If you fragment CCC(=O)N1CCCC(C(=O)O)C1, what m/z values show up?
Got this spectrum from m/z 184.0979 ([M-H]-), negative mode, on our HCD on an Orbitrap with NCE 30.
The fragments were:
41.9984	6	CNO-
72.0454	95	C3H6NO-
128.0720	61	C6H10NO2-
140.1084	100	C8H14NO-
184.0983	11	C9H14NO3-
